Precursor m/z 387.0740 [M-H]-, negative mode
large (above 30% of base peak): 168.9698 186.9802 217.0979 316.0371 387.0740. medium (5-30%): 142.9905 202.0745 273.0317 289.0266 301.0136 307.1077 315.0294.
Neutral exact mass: 388.0826. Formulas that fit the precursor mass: C14H19F3O7S (+2.4 ppm), C19H17ClN2O5 (-3.4 ppm), C13H15ClF2N8S (+4.1 ppm), C25H15ClF2 (-4.5 ppm), C19H23Cl2FOS (-4.6 ppm); 99 CHNOPSFCl formulas within 5 ppm. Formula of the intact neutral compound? C19H17ClN2O5. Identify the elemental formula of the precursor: C19H16ClN2O5-. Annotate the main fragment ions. 316.0371 C16H11ClNO4-, 307.1077 C18H15N2O3-, 217.0979 C12H13N2O2-, 202.0745 C11H10N2O2-, 142.9905 C6H4ClO2-. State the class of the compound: Benzenediols. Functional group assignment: amide, phenol, methoxy, benzene ring, aryl chloride. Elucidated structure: Oc1cc(O)c(-c2onc(C(=O)NCC)c2-c2ccc(OC)cc2)cc1Cl. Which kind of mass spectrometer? Orbitrap ID-X. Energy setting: NCE 20.
